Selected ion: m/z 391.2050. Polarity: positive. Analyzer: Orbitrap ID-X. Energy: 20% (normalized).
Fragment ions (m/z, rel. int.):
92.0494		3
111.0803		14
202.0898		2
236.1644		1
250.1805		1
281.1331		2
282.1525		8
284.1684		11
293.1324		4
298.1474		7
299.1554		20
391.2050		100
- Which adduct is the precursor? [M+H]+
- What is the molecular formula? C21H30N2O3S
- Suggested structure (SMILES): CC12CC(CN3CCOC4(CCS(=O)(=Nc5ccccc5)CC4)C3)(CO1)C2
